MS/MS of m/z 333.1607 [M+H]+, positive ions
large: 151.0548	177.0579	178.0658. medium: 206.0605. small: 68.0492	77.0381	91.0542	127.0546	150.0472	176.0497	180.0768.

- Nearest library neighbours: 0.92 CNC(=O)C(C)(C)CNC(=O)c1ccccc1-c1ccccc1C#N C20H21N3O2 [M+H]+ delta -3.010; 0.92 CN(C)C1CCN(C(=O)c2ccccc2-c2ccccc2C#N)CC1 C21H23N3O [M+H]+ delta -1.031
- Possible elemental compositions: C18H21FN2O3 (-0.6 ppm), C21H20N2O2 (+2.8 ppm), C12H27Cl2FN4O (-3.5 ppm), C11H18F2N8O2 (+4.1 ppm), C8H22F2N8O2S (-6.1 ppm); 51 CHNOPSFCl formulas within 10 ppm
- Formula: C21H20N2O2
- Product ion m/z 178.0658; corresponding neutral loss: C8H13NO2
- Index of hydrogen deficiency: 13
- Write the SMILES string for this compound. N#Cc1ccccc1-c1ccccc1C(=O)N1C2CCC1CC(O)C2
- Instrument: Bruker timsTOF Pro 2
- Which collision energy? 60 eV
- Collision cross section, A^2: 172.2
